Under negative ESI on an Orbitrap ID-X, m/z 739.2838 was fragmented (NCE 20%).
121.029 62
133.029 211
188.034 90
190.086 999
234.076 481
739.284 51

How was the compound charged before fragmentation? [M-H]-
Calculate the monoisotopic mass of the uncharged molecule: 740.2914
Elemental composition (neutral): C37H48N4O8S2
Resolved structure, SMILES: CCCCC1(CCCC)CN(c2ccccc2)c2cc(SC)c(OCC(=O)NC(C(=O)NC(CC)C(=O)O)c3ccc(O)cc3)cc2S(=O)(=O)N1
Identify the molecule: Odevixibat
